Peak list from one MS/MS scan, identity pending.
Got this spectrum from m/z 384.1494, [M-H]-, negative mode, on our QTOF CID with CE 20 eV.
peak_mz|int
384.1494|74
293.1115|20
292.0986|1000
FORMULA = C21H24ClN3O2
SMILES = O=C(CC1CC2CCC(C1)N2)Nc1ccc(OCc2cccnc2)c(Cl)c1
